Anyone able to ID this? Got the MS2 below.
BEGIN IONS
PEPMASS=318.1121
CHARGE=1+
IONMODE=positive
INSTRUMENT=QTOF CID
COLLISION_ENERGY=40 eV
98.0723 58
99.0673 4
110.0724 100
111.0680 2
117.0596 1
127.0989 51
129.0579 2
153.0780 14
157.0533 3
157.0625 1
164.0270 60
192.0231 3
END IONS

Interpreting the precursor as [M+H]+ gives M = 318.1121 - 1.0073, i.e. 317.1048 Da.
Formula: C15H16ClN5O, +1.5 ppm, RDBE 10 (one of 55 candidates at 10 ppm).
The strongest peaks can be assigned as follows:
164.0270 C9H7ClN+, loss of C6H10N4O
153.0780 C6H9N4O+, loss of C9H8ClN
127.0989 C5H11N4+, loss of C10H6ClNO
110.0724 C5H8N3+, loss of C10H9ClN2O
98.0723 C4H8N3+, loss of C11H9ClN2O
Conclusion: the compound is Cc1nnc(CNC(=O)Cc2c[nH]c3cc(Cl)ccc23)n1C, formula C15H16ClN5O.
